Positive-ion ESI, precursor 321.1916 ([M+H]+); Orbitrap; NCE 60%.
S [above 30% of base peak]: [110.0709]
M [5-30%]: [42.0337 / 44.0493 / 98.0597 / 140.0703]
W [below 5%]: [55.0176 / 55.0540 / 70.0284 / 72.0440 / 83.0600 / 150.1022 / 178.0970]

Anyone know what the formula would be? C16H24N4O3. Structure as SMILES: Cn1cc(N2CC(C(=O)N3CCOCC3(C)C)CCC2=O)cn1.
